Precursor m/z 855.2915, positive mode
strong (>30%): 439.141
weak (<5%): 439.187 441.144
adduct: [2M+Na]+
formula: C20H24N4O4S
instrument: Bruker timsTOF Pro 2
collision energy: 40 eV
ccs: 268.9
